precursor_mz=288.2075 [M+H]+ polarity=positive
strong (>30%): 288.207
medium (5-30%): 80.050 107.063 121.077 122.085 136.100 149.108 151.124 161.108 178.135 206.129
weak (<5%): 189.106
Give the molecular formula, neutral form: C17H25N3O. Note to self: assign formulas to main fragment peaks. 206.129 C11H16N3O+, 178.135 C10H16N3+, 122.085 C7H10N2+, 107.063 C6H7N2+, 80.050 C5H6N+. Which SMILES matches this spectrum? CN(C)c1cc(C(=O)N(C2CCCCC2)C2CC2)ccn1. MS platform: Bruker timsTOF Pro 2. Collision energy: 20/40/60 eV combined. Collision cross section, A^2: 176.6.
